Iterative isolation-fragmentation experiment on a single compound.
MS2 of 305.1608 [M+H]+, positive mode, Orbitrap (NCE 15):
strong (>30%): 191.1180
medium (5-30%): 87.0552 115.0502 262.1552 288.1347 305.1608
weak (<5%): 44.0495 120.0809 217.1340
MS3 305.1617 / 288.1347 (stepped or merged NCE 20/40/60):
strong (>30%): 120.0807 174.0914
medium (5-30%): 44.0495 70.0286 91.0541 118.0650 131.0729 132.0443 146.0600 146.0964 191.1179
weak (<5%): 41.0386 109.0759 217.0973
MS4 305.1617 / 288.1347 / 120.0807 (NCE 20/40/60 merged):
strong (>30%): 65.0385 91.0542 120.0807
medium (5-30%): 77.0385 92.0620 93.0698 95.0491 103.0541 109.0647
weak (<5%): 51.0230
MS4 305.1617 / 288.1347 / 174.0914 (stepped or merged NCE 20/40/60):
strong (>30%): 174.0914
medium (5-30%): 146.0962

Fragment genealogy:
C15H21N4O3+, minus H3N gives C15H18N3O3+, minus C7H8N2O3 gives C8H10N+
C15H21N4O3+, minus H3N gives C15H18N3O3+, minus C4H6N2O2 gives C11H12NO+
Q: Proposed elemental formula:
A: C15H20N4O3
Q: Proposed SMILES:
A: c1cc(N2CCC(NC(=O)C(C)NC(N)=O)C2=O)ccc1C
